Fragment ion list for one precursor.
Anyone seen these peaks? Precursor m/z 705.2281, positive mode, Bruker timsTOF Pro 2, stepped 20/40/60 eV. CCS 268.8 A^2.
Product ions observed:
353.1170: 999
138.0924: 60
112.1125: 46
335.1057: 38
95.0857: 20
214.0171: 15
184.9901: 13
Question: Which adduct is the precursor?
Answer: [2M+H]+
Question: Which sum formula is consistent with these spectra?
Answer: C16H20N2O5S
Question: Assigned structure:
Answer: O=C(O)c1ccc(S(=O)(=O)NCC(=O)N2CC3CCCC3C2)cc1
